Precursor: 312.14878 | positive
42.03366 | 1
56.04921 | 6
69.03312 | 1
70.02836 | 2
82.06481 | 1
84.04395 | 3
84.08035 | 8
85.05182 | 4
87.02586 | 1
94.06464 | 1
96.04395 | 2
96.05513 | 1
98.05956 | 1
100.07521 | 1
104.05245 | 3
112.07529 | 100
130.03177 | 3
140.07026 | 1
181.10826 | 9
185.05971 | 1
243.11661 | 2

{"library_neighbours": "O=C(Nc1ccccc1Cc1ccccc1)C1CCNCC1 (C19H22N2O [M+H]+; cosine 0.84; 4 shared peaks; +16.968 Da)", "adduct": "[M+H]+", "formula": "C13H21N5O2S", "fragments": "181.10826 C8H13N4O+, 130.03177 C5H8NOS+, 112.07529 C6H10NO+, 104.05245 C4H10NS+, 84.08035 C5H10N+, 56.04921 C3H6N+", "groups": "amide, tertiary amine, thioether, morpholine", "smiles": "O=C(C1CN(CCn2nccn2)CCO1)N1CCSCC1", "name": "2-(thiomorpholine-4-carbonyl)-4-[2-(2H-1,2,3-triazol-2-yl)ethyl]morpholine", "instrument": "Orbitrap ID-X", "collision_energy": "60% (normalized)"}
